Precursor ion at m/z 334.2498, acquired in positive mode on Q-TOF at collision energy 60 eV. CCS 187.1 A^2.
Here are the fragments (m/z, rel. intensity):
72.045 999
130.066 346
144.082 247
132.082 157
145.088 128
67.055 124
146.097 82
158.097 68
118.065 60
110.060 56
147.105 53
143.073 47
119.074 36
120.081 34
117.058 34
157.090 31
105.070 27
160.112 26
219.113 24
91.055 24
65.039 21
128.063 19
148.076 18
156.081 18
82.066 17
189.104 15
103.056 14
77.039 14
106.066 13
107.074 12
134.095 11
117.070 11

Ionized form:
[M+H]+
Which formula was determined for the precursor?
C19H32N3O2+
Give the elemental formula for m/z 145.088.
C10H11N+
For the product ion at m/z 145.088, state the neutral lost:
C9H21N2O2
From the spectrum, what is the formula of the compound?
C19H31N3O2
From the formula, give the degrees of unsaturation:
6
Enter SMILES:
Cc1c(COC(C)C)cccc1NC1CCN(C(=O)N(C)C)CC1
